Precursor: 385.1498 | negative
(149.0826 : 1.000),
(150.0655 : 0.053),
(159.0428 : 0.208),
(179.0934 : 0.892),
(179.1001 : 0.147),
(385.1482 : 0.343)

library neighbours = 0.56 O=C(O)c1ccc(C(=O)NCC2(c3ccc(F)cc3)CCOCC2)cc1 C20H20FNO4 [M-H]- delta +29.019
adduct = [M+HCOO]-
formula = C16H19F3N4O
fragments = 179.0934 C8H11N4O-, 159.0428 C8H6F3-, 149.0826 C7H9N4-
smiles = CC(NC(=O)NCC(c1ccccc1)C(F)(F)F)c1cnn(C)c1
instrument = Bruker timsTOF Pro 2
collision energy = stepped 20/40/60 eV
ccs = 184.1
